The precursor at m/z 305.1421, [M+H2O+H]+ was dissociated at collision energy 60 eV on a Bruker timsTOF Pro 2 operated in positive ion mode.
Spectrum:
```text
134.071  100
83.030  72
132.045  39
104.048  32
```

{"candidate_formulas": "C14H22O4S (+1.3 ppm), C15H15FN4O (+4.4 ppm), C8H23N4O3PS (+4.9 ppm), C15H23FS2 (+6.1 ppm), C11H24Cl2N2O2 (+9.7 ppm); 31 CHNOPSFCl formulas within 10 ppm", "formula": "C15H15FN4O", "groups": "secondary amine; nitrile; benzene ring; pyrazole; aryl fluoride", "name": "4-fluoro-3-({[(2S,3S)-2-(1H-pyrazol-5-yl)oxolan-3-yl]amino}methyl)benzonitrile", "smiles": "N#Cc1ccc(F)c(CNC2CCOC2c2ccn[nH]2)c1"}
